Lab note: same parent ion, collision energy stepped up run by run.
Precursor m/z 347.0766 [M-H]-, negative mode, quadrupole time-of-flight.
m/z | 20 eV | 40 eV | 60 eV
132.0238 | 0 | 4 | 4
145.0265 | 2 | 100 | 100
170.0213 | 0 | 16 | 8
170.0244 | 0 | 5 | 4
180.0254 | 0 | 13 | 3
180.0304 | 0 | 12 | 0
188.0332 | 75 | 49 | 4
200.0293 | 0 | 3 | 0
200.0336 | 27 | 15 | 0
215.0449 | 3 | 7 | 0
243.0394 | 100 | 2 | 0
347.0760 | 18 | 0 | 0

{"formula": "C16H11F3N4O2", "smiles": "O=C(NCc1nc(-c2ccccn2)no1)c1ccc(C(F)(F)F)cc1"}
